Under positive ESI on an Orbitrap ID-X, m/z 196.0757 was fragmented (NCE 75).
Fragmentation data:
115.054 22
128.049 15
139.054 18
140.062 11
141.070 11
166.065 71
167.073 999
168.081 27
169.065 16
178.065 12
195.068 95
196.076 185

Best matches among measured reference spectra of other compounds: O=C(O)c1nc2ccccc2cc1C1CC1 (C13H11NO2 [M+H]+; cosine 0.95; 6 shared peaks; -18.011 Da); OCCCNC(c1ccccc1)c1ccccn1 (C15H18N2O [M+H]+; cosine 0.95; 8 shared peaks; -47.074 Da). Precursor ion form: [M+H]+. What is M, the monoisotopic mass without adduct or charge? 195.0684. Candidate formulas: C13H9NO (0.0 ppm), C5H11ClFN5 (-1.4 ppm), C5H13N3O3S (+3.4 ppm). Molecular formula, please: C13H9NO. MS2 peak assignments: 195.068 C13H9NO+; 167.073 C12H9N+; 166.065 C12H8N+. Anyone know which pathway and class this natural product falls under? Alkaloids; Anthranilic acid alkaloids; Acridone alkaloids. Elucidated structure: O=c1c2ccccc2[nH]c2ccccc12. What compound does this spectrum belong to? acridone. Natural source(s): Thamnosma montana.
